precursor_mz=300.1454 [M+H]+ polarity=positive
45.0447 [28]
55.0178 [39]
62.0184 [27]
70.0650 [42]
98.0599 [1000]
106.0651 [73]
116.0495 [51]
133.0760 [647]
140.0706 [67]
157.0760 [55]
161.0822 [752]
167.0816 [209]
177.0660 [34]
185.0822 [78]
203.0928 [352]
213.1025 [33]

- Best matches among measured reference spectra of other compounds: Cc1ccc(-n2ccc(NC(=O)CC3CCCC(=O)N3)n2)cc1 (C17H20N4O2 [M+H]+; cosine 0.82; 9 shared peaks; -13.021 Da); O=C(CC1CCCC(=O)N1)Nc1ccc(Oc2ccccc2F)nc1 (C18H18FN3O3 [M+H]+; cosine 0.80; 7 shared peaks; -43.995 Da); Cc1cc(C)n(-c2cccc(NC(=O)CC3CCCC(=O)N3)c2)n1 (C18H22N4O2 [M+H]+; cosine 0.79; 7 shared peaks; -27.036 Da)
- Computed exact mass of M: 299.1382
- What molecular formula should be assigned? C15H17N5O2
- What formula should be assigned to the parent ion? C15H18N5O2+
- Annotate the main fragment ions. 203.0928 C10H11N4O+; 161.0822 C8H9N4+; 98.0599 C5H8NO+
- Structure, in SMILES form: O=C(CC1CCCC(=O)N1)Nc1cn(-c2ccccc2)nn1
- MS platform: Orbitrap ID-X
- CE: NCE 30%
